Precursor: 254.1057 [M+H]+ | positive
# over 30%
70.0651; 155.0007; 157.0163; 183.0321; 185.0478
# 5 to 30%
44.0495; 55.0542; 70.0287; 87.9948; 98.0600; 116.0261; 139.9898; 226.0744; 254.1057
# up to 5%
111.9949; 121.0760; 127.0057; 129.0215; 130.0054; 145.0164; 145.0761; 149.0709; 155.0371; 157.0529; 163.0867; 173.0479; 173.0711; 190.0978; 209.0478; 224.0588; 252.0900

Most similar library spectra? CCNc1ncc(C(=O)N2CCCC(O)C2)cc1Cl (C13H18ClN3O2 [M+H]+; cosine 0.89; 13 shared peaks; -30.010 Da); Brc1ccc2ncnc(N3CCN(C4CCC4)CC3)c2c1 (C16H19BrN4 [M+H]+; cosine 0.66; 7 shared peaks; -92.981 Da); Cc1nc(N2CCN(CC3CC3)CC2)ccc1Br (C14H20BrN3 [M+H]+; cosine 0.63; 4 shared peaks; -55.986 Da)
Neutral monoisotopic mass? 253.0982
What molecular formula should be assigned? C12H16ClN3O
Ring/double-bond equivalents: 6
Structure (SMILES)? c1(Cl)cc(C(=O)N2CCCC2)cnc1NCC
Instrument: Orbitrap ID-X
CE: 45% (normalized)
